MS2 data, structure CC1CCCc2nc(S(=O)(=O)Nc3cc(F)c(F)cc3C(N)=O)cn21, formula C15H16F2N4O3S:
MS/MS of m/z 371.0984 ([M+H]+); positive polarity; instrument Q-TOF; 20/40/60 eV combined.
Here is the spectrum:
strong (>30%): 371.0990 354.0725 217.0648 290.1109 199.0543 234.0485 96.0816
medium (5-30%): 235.0560 151.0876 135.0928 180.0262
weak (<5%): 248.0635
Collision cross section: 179.3
